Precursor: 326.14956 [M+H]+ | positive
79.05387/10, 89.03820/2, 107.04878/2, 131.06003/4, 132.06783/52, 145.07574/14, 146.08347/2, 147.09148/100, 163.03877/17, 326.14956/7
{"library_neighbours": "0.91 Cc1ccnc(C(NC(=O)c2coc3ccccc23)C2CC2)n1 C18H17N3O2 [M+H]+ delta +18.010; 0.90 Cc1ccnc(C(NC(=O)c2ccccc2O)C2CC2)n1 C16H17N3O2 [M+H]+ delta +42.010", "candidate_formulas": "C16H21F2N3S (-0.4 ppm), C15H23ClF3NO (+0.8 ppm), C18H19N3O3 (-1.1 ppm), C11H25ClN5O2P (-3.6 ppm), C18H22ClF2N (+4.3 ppm); 19 CHNOPSFCl formulas within 5 ppm", "formula": "C18H19N3O3", "precursor_ion": "C18H20N3O3+", "fragments": "163.03877 C9H7O3+, 147.09148 C9H11N2+, 132.06783 C8H8N2+", "smiles": "O=C(O)Cc1ccc(C(=O)NC(c2nccc(C)n2)C2CC2)cc1", "instrument": "Orbitrap ID-X", "collision_energy": "stepped or merged NCE 20/30/60"}
